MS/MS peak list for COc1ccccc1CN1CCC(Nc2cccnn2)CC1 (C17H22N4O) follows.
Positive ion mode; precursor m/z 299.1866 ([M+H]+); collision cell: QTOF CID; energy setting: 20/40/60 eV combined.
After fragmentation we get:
91.0552 795 C7H7+
93.0707 76 C7H9+
121.0657 745 C8H9O+
162.1034 41 C9H12N3+
202.1237 56 C13H16NO+
204.1393 127 C13H18NO+
299.1871 999 C17H23N4O+
CCS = 167.5
